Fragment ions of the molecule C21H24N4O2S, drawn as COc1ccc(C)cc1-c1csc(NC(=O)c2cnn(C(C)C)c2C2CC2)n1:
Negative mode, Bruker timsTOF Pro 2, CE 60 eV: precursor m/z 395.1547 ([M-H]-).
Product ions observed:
	107.062 [47]
	131.049 [3]
	132.057 [6]
	149.109 [14]
	159.030 [5]
	162.015 [13]
	171.057 [15]
	174.105 [4]
	175.063 [42]
	186.026 [5]
	187.034 [89]
	217.110 [100]
CCS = 208.9
